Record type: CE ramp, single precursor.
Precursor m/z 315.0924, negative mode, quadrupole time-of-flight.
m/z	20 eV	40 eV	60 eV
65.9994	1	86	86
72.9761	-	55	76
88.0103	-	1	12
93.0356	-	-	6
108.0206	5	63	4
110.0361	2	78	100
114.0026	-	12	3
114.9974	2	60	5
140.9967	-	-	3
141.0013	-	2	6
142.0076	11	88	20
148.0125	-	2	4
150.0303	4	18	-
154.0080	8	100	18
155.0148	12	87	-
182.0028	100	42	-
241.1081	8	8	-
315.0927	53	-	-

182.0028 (C6H4N3O2S-) is most intense at low collision energy but is overtaken by 110.0361 (C4H4N3O-) at high collision energy.
Note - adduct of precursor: [M-H]-
Major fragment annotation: 182.0028 C6H4N3O2S-, 154.0080 C5H4N3OS-, 142.0076 C4H4N3OS-, 114.0026 C4H4NOS-, 110.0361 C4H4N3O-, 108.0206 C4H2N3O-, 72.9761 C2HOS-
Molecular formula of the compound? C15H16N4O2S
What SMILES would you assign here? Nc1cc(=O)[nH]c(SCC(=O)N2CCc3ccccc3C2)n1
